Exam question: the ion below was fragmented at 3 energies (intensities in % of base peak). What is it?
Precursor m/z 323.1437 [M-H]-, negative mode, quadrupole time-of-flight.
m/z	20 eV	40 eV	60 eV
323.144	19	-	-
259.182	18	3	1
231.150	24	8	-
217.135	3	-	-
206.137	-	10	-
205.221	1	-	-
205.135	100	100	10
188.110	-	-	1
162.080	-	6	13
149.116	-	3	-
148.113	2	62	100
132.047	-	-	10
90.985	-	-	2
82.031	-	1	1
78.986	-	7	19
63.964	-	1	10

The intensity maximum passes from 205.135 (C12H17N2O-) at low energy to 148.113 (C10H14N-) at high energy.
FORMULA	C16H24N2O3S
SMILES	CCCCc1ccc(NC(=O)CN2CCS(=O)(=O)CC2)cc1
